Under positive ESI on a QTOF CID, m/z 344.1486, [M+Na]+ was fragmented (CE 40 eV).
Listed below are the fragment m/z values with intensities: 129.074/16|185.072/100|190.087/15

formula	C18H19N5O
smiles	Cc1nn(-c2ccccc2)cc1C(=O)N(C)CCc1cnccn1
